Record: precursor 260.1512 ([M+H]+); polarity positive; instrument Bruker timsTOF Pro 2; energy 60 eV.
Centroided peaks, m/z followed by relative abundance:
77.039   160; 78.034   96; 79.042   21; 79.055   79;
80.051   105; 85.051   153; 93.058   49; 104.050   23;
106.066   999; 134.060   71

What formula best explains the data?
C13H17N5O
SMILES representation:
CC(C)n1ncnc1NC(=O)CCc1ccncc1
